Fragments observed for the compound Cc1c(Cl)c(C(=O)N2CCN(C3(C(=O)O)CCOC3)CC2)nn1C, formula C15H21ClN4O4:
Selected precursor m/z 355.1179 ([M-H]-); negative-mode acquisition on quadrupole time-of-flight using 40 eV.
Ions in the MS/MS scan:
peak,peak_mz,intensity %
1,129.022,100
2,82.065,9
3,281.119,7
4,355.118,6
5,186.045,3
Collision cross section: 193.7
